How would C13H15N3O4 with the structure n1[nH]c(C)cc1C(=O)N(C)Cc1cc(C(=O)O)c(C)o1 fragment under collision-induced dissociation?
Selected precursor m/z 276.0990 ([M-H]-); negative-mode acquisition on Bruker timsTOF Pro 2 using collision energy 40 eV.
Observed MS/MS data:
strong (>30%): 81.046 [C4H5N2-] 122.062 [C7H8NO-] 124.077 [C7H10NO-] 138.067 [C6H8N3O-] 157.078 163.038
medium (5-30%): 106.066 [C7H8N-] 108.033 [C5H4N2O-] 109.053 [C6H7NO-] 134.062 [C8H8NO-] 152.083 [C7H10N3O-] 202.063 [C10H8N3O2-]
Collision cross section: 174.0
